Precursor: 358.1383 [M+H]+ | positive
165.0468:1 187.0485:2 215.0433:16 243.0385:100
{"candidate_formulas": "C11H24N3O8P (+2.6 ppm), C16H18F3N3O3 (+2.8 ppm), C15H29Cl2NO2S (+4.0 ppm), C9H21F2N9S2 (-5.4 ppm), C19H15N7O (-7.8 ppm); 75 CHNOPSFCl formulas within 10 ppm", "formula": "C16H18F3N3O3", "fragments": "243.0385 C10H6F3N2O2+; 215.0433 C9H6F3N2O+", "groups": "amide; benzene ring; imidazole; trifluoromethyl", "smiles": "CN(CC1CCCO1)C(=O)c1ccc2c(c1)[nH]c(=O)n2CC(F)(F)F", "instrument": "Bruker timsTOF Pro 2", "collision_energy": "40 eV", "ccs": "182.4"}
